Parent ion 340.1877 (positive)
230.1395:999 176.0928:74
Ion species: [M+H]+
Neutral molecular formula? C17H21N7O
Peak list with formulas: 230.1395 C12H16N5+, 176.0928 C8H10N5+
Total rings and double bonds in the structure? 11
Please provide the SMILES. Cc1cnc(OCC2CCCN(c3ncnc4c3cnn4C)C2)nc1
Which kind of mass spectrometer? Orbitrap ID-X
CE: 30% (normalized)
